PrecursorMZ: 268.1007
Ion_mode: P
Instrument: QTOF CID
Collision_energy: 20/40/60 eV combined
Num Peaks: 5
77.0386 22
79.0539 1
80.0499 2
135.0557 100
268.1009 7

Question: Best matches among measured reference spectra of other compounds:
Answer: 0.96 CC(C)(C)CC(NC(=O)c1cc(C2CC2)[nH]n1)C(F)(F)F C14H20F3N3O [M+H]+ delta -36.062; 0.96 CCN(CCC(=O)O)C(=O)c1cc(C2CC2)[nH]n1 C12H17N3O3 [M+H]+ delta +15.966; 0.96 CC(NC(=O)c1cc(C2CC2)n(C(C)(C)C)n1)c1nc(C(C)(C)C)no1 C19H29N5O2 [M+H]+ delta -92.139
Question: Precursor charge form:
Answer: [M+H]+
Question: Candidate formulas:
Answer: C11H11F2N5O (+1.0 ppm), C8H18ClN5OS (+5.1 ppm), C7H18N5O2PS (+5.8 ppm), C10H15F2NO5 (+6.0 ppm), C9H17NO8 (-7.5 ppm); 16 CHNOPSFCl formulas within 10 ppm
Question: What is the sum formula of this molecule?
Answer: C11H11F2N5O
Question: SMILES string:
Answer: O=C(Nc1cnn(C(F)F)c1)c1cc(C2CC2)[nH]n1
